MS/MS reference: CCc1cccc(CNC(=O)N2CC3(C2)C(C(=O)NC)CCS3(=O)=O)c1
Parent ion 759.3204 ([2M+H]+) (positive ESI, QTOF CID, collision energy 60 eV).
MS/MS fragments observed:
219.080 (100), 202.054 (32, C8H12NO3S+), 119.086 (26, C9H11+), 153.103 (23, C8H13N2O+), 188.038 (13, C7H10NO3S+), 245.060 (11), 122.061 (11, C7H8NO+), 136.077 (9, C8H10NO+), 184.044 (9, C8H10NO2S+)
CCS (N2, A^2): 268.9
